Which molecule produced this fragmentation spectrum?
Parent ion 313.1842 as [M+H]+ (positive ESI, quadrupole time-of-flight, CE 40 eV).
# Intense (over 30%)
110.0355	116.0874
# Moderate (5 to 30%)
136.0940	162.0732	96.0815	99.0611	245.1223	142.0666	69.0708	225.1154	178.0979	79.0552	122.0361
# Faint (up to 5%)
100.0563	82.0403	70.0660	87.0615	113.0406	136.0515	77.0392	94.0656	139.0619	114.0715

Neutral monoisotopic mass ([M+H]+): 313.1842 - 1.0073 = 312.1769 Da
Formula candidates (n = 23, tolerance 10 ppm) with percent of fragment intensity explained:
C10H20N10O2 -0.5 ppm, 67%
C15H22F2N4O +2.4 ppm, 100%
C8H19F3N10 +7.4 ppm, 67%
m/z 116.0874: C6H11FN+ (C15H22F2N4O); unassigned (C10H20N10O2).
Formula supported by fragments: C15H22F2N4O, +2.4 ppm, RDBE 6.
Fragment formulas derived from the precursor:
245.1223 C10H15F2N4O+, loss of C5H8
162.0732 C7H10F2NO+, loss of C8H13N3
142.0666 C7H9FNO+, loss of C8H14FN3
136.0940 C6H12F2N+, loss of C9H11N3O
116.0874 C6H11FN+, loss of C9H12FN3O
110.0355 C4H4N3O+, loss of C11H19F2N
99.0611 C6H8F+, loss of C9H15FN4O
96.0815 C6H10N+, loss of C9H13F2N3O
69.0708 C5H9+, loss of C10H14F2N4O
Structural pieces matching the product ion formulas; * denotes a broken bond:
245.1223 *n1cc(NC(=O)N2CCC(F)(F)C(C)C2)cn1
162.0732 *C(=O)N1CCC(F)(F)C(C)C1
136.0940 *N1CCC(F)(F)C(C)C1
110.0355 *C(=O)Nc1cnn(*)c1
Spectrum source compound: CC(C1CC1)n1cc(NC(=O)N2CCC(F)(F)C(C)C2)cn1, C15H22F2N4O.
